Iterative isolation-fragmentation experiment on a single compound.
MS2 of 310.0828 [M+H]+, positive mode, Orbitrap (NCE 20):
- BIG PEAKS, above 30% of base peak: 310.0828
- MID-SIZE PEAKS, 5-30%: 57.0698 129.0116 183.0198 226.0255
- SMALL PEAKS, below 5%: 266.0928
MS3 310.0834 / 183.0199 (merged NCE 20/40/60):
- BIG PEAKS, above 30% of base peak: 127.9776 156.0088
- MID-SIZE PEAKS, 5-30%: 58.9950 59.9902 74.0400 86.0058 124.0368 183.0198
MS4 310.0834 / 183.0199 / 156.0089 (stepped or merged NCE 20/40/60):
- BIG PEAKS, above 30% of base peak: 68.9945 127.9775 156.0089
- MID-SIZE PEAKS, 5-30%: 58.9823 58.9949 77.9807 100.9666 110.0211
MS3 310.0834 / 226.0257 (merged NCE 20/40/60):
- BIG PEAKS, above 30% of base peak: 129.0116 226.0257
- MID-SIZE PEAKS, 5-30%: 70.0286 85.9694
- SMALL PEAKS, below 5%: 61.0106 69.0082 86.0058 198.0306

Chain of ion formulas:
C11H15F3N3O2S+, minus C6H9NO2 gives C5H6F3N2S+, minus CHN gives C4H5F3NS+
C11H15F3N3O2S+, minus C5H8O gives C6H7F3N3OS+
Elemental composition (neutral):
C11H14F3N3O2S
What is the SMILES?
CC(C)(C)C(=O)NC1(C(F)(F)F)N=C2SCCN2C1=O
Identify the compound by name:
2,2-dimethyl-N-[5-oxo-6-(trifluoromethyl)-2,3,5,6-tetrahydroimidazo[2,1-b][1,3]thiazol-6-yl]propanamide
